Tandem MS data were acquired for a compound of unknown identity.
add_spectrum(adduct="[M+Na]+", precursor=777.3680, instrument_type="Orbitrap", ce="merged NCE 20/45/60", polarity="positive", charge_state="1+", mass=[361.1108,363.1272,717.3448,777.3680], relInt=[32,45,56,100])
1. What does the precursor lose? C2H4O2 (acetic acid) to 717.3448
2. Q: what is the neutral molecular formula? C38H58O15
3. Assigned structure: COC1C(O)C(C)OC(OC2C(CO)OC(OC3CC4CCC5C(CCC6(C)C(C7=CC(=O)OC7)CCC56O)C4(C)C(OC(C)=O)C3)C(O)C2O)C1O
